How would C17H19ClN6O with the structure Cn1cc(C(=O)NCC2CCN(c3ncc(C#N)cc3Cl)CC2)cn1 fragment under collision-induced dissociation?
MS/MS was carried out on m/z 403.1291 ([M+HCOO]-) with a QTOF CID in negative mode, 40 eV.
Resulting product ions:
'81.0468': 2 [C4H5N2-]
'124.0511': 40 [C5H6N3O-]
'144.0581': 2
'152.0019': 90 [C6H3ClN3-]
'162.1060': 4
'165.0067': 2
'165.0127': 2
'169.0776': 3 [C11H9N2-]
'197.0930': 5
'203.0354': 4
'232.0644': 100 [C12H11ClN3-]
'357.1240': 9 [C17H18ClN6O-]
